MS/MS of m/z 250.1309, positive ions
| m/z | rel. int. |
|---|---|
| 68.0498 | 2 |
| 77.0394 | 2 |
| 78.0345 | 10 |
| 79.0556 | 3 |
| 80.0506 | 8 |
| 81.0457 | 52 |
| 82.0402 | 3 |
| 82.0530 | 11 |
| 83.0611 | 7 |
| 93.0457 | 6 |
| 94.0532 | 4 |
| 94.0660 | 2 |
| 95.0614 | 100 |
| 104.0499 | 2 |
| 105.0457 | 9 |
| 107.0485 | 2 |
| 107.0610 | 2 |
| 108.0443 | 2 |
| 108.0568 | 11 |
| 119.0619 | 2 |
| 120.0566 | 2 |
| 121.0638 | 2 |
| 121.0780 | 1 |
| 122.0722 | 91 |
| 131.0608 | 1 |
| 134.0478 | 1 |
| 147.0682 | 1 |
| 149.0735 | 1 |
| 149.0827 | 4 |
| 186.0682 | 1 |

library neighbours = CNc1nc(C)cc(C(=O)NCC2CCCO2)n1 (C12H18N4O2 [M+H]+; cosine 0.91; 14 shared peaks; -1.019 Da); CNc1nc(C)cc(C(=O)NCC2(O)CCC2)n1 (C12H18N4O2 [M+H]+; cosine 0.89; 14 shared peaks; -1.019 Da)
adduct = [M+H]+
neutral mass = 249.1226
candidate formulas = C11H15N5O2 (+4.2 ppm), C6H16ClN9 (+7.6 ppm), C6H15F4N5O (+9.4 ppm); 9 CHNOPSFCl formulas within 10 ppm
formula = C11H15N5O2
fragments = 122.0722 C6H8N3+; 95.0614 C5H7N2+; 81.0457 C4H5N2+
smiles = CNc1nc(C)cc(C(=O)NC2(C(N)=O)CC2)n1
instrument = Bruker timsTOF Pro 2
collision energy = 60 eV
